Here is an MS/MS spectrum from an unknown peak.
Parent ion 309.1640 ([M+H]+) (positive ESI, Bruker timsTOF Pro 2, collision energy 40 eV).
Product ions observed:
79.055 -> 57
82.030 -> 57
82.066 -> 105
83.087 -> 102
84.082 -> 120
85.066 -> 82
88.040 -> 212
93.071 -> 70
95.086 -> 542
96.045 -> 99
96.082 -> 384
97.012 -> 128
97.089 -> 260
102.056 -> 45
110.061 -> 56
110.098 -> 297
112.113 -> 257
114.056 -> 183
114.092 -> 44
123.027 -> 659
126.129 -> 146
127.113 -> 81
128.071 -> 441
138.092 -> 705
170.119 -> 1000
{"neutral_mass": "308.1558", "formula": "C16H24N2O2S", "groups": "methoxy; urea; piperidine; thiophene", "smiles": "COC1CCN(C(=O)NC2CC2c2ccsc2)CC1(C)C"}
